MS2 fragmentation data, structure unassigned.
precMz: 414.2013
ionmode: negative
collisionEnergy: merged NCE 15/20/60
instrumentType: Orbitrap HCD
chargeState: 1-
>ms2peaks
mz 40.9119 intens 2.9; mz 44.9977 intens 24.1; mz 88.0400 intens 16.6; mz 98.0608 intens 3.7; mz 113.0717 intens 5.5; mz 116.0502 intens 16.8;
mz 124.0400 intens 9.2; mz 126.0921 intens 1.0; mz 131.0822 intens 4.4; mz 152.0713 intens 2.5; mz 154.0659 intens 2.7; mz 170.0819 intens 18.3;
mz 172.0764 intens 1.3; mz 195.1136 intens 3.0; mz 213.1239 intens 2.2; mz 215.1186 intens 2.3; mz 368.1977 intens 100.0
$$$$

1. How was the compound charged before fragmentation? [M+HCOO]-
2. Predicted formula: C21H27N3O3
3. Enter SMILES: CC(NC(=O)C1CCC1)C(=O)N1CCOCC1Cc1c[nH]c2ccccc12
